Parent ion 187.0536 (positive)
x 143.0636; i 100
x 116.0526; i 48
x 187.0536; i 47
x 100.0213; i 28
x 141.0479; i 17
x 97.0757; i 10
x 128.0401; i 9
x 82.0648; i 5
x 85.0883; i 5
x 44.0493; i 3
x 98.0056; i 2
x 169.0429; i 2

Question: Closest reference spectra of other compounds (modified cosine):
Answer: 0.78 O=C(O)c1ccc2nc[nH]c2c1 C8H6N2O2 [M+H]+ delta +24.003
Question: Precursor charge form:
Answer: [M+H]+
Question: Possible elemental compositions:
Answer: C7H10N2O2S (+0.1 ppm), C6H12ClFO3 (+2.3 ppm), C7H7F5 (-2.5 ppm); 6 CHNOPSFCl formulas within 5 ppm
Question: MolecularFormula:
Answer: C7H10N2O2S
Question: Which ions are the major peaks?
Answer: 143.0636 C6H11N2S+; 141.0479 C6H9N2S+; 100.0213 C4H6NS+
Question: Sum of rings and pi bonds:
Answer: 4
Question: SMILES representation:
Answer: OC(=O)C(c1cscn1)N(C)C
Question: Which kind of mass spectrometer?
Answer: Orbitrap ID-X
Question: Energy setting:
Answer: NCE 20%
